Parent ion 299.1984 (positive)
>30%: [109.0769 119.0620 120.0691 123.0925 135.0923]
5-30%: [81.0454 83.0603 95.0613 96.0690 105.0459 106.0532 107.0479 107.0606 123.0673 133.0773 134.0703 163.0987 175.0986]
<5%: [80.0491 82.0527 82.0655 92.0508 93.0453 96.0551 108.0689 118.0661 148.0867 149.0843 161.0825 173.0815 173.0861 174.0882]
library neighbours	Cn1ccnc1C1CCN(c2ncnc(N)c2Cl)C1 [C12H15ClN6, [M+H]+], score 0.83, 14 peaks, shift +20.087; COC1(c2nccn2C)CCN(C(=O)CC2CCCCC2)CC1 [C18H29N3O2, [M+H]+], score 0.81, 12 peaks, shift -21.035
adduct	[M+H]+
neutral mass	298.1906
formula	C16H22N6
smiles	Cn1ccnc1C1CCN(c2cc(NCC3CC3)ncn2)C1
instrument	Bruker timsTOF Pro 2
collision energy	60 eV
ccs	175.1
